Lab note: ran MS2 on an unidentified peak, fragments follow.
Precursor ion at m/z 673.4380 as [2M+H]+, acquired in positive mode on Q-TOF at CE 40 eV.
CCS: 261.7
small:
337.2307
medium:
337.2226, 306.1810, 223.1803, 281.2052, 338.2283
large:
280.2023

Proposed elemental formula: C17H28N4O3
Structure, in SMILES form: CNC(=O)NCC(=O)N1CCC2(CC1)CC2C(=O)N1CCCCC1
Which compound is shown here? 3-methyl-1-{2-oxo-2-[1-(piperidine-1-carbonyl)-6-azaspiro[2.5]octan-6-yl]ethyl}urea
